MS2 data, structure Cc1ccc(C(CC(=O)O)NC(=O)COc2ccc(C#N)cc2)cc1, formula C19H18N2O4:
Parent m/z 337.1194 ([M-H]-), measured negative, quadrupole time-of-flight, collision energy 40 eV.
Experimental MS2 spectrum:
> 30 %	117.0463 / 118.0303 [C7H4NO-]
5–30 %	175.0504 [C9H7N2O2-]
≤ 5 %	90.0340 [C6H4N-]
CCS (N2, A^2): 182.7
